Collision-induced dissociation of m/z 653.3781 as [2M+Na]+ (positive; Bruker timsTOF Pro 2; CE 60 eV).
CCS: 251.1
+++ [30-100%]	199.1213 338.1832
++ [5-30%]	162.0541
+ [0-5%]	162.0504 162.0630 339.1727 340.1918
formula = C18H25N3O2
groups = aniline nitrogen, urea, benzene ring
smiles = CC1CN(C)c2ccccc2CN1C(=O)NC1CC2CCC1O2
name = 1,3-dimethyl-N-{7-oxabicyclo[2.2.1]heptan-2-yl}-2,3,4,5-tetrahydro-1H-1,4-benzodiazepine-4-carboxamide
